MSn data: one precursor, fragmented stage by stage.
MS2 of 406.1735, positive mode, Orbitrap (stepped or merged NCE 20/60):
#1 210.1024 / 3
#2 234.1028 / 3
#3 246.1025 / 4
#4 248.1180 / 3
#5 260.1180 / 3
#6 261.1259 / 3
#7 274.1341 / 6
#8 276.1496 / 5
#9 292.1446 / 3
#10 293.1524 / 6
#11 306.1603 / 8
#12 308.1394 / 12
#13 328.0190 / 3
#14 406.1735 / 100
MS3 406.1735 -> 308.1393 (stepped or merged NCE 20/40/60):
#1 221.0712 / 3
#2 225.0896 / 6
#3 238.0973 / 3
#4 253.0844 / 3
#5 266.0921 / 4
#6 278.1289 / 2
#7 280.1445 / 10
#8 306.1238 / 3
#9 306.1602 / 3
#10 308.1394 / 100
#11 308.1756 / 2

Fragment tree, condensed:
C21H23F3N3O2+ -(C3H5F3)-> C18H18N3O2+
{"adduct": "[M+H]+", "formula": "C21H22F3N3O2", "smiles": "c1(N)nc2c(c(-c3ccc(OC)c(COCC(F)(F)F)c3)c1C#N)CCCCC2"}
